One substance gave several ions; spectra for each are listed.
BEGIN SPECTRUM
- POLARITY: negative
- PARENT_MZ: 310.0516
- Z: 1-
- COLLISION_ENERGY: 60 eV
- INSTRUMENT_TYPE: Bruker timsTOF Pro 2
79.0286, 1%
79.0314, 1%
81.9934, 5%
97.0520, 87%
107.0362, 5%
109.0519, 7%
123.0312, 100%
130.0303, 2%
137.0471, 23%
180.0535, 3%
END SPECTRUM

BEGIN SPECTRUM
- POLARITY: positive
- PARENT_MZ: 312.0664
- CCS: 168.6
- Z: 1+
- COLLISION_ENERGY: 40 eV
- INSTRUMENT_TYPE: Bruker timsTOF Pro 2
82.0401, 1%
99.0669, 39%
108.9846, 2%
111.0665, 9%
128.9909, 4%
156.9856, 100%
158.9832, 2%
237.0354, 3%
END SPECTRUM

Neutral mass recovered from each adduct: 311.0589 from 310.0516 as [M-H]-; 311.0591 from 312.0664 as [M+H]+.
{"formula": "C12H11ClFN5O2", "fragments": "from the [M+H]+ precursor, 156.9856 C7H3ClFO+, 128.9909 C6H3ClF+, 111.0665 C4H7N4+, 99.0669 C3H7N4+", "smiles": "Cc1nc(NC(=O)CNC(=O)c2c(F)cccc2Cl)n[nH]1"}
